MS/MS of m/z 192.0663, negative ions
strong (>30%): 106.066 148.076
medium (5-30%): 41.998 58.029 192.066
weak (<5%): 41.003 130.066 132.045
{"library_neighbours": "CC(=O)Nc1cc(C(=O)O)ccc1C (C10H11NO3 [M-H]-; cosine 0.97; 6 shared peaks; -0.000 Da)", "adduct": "[M-H]-", "candidate_formulas": "C8H13F2NS (-0.5 ppm), C10H11NO3 (-1.6 ppm), C5H12ClN5O (+2.8 ppm)", "formula": "C10H11NO3", "fragments": "148.076 C9H10NO-, 130.066 C9H8N-, 106.066 C7H8N-, 58.029 C2H4NO-, 41.998 CNO-", "diagnostic_ions": "41.998 = cyanate", "smiles": "CC(=O)Nc1cccc(C(=O)O)c1C", "name": "3-ACETAMIDO-2-METHYLBENZOIC ACID", "instrument": "Orbitrap ID-X", "collision_energy": "merged NCE 20/30/60"}
